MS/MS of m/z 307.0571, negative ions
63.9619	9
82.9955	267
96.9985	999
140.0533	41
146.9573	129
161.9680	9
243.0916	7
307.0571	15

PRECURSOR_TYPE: [M-H]-
Candidate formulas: C8H19Cl2FN4OS (+1.0 ppm), C16H17ClO2S (+1.9 ppm), C14H16N2O2S2 (-3.1 ppm), C8H15F3N2O5S (-3.2 ppm); 38 CHNOPSFCl formulas within 5 ppm
What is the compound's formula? C14H16N2O2S2
Structure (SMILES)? c1ccccc1C(=NCCC)NS(=O)(=O)c1cccs1
MS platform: Orbitrap ID-X
Energy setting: NCE 45
